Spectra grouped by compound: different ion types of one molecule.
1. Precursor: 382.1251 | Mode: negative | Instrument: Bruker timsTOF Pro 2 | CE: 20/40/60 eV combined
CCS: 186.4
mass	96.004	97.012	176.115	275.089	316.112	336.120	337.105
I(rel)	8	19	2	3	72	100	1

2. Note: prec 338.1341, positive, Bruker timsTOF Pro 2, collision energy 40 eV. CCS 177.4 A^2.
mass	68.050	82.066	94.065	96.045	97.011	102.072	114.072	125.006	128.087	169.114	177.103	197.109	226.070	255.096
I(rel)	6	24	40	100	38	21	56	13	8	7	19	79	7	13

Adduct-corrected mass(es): 337.1269 from 382.1251 as [M+HCOO]-; 337.1268 from 338.1341 as [M+H]+.
1. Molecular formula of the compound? C16H20FN3O2S
2. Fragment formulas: from the [M+HCOO]- precursor, 336.120 C16H19FN3O2S-, 316.112 C16H18N3O2S-
3. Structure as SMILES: Cc1cc(CN2CC(F)CC2CNC(=O)Cc2cccs2)on1
